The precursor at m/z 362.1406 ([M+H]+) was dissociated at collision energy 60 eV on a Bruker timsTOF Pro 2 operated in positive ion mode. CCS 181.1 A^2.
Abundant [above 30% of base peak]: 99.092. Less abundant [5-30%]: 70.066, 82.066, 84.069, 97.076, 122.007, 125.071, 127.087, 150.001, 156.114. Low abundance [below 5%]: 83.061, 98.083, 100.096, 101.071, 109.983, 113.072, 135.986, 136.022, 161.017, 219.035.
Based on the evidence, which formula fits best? C15H19N7O2S. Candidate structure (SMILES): CNC(=O)N1CCN(Cc2nnc3n(C)c(=O)c4sccc4n23)CC1.
